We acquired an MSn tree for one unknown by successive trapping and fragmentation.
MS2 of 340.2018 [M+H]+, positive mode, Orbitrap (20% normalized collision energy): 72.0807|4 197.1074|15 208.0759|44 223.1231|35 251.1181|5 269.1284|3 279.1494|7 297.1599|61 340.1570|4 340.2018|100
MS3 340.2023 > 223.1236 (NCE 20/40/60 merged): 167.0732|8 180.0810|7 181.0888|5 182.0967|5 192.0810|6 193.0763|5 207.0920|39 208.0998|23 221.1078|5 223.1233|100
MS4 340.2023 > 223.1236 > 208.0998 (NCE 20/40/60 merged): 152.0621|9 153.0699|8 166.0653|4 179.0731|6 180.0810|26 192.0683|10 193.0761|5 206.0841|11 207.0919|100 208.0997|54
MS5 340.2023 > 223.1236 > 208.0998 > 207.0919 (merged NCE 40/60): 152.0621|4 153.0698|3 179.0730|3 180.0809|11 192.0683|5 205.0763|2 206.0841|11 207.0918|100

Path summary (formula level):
C20H26N3O2+ -(C5H11NO2)-> C15H15N2+ -(CH3)-> C14H12N2+ -(H)-> C14H11N2+
1. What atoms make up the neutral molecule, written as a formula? C20H25N3O2
2. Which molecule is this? methylergonovine
3. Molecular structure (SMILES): CCC(CO)NC(=O)C1C=C2c3cccc4[nH]cc(c34)CC2N(C)C1
